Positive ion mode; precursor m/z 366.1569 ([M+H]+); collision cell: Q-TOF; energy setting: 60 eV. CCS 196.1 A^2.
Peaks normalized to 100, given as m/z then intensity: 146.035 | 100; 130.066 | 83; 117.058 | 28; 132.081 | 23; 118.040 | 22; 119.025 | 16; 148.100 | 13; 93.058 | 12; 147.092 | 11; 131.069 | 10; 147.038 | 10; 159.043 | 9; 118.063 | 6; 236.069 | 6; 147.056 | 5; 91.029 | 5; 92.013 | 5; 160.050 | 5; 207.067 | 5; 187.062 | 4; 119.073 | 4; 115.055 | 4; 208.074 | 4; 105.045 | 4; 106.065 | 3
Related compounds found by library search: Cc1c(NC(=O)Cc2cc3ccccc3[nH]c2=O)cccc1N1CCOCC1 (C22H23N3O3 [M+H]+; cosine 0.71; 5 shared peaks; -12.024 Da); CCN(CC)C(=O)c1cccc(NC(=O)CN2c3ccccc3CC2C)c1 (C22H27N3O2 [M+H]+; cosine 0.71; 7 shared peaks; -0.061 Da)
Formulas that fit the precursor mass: C19H19N5O3 (+2.3 ppm), C18H24ClN3O3 (-2.7 ppm), C17H21F2N5S (+2.9 ppm); 70 CHNOPSFCl formulas within 10 ppm
Neutral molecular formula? C19H19N5O3
Label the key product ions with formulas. 148.100 C9H12N2+, 147.092 C9H11N2+, 146.035 C7H4N3O+, 132.081 C9H10N+, 130.066 C9H8N+, 118.040 C6H4N3+, 117.058 C8H7N+, 93.058 C6H7N+
How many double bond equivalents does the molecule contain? 13
Structure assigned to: ethyl 7-[2-(pyridin-4-yl)pyrrolidine-1-carbonyl]pyrazolo[1,5-a]pyrimidine-3-carboxylate
Which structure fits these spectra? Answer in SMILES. CCOC(=O)c1cnn2c(C(=O)N3CCCC3c3ccncc3)ccnc12
